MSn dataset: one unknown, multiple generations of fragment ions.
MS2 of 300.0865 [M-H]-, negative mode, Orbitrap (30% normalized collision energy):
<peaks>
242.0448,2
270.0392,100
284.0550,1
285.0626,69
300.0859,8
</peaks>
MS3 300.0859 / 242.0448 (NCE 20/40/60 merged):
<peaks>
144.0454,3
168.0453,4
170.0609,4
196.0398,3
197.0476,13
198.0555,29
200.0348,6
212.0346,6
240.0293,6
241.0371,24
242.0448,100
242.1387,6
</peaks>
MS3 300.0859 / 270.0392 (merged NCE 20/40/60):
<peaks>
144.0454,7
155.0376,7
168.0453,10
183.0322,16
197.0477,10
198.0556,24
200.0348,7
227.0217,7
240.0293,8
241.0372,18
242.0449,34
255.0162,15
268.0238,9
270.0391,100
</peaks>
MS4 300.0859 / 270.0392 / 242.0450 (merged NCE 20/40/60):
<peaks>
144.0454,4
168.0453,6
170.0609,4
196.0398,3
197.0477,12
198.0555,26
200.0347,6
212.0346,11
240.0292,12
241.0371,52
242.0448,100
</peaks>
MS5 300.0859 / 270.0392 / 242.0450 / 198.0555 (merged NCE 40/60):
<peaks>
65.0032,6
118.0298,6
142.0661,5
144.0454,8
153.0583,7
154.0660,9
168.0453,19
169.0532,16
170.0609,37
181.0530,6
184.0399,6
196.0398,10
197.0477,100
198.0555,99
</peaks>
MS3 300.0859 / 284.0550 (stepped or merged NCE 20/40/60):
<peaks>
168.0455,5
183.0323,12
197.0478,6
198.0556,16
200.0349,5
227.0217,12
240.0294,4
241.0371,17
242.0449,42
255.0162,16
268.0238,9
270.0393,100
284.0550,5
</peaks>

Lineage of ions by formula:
C16H14NO5-, minus C3H6O gives C13H8NO4-
C16H14NO5-, minus C2H6 gives C14H8NO5-, minus CO gives C13H8NO4-, minus CO2 gives C12H8NO2-
C16H14NO5-, minus CH4 gives C15H10NO5-
What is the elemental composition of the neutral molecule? C16H15NO5. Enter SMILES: COc1cc2c(c(O)c1OC)c(=O)c1cccc(O)c1n2C. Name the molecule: 1,5-dihydroxy-2,3-dimethoxy-10-methyl-9-acridone.
